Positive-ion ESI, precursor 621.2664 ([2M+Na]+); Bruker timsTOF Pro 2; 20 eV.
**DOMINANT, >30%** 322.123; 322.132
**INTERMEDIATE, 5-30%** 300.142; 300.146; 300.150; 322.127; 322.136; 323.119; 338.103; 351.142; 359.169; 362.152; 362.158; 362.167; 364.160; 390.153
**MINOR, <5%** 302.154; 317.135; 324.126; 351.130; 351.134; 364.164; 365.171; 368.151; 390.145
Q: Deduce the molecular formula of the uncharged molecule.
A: C15H17N5O2
Q: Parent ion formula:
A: C30H34N10NaO4+
